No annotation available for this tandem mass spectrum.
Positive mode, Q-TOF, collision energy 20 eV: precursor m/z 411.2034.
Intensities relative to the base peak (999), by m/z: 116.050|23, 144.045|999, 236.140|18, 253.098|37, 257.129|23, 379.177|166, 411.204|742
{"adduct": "[M+H]+", "neutral_mass": "410.1954", "precursor_ion": "C22H27N4O4+", "fragments": "379.177 C21H23N4O3+; 144.045 C9H6NO+", "neutral_losses": "CH4O (methanol) to 379.177", "formula": "C22H26N4O4", "rdbe": "12", "groups": "amide, methoxy, benzene ring, indole, piperidine", "smiles": "c1ccc2cc[nH]c2c1C(=O)N1CCC(OC)(c2nc(C3CCOCC3)no2)CC1"}
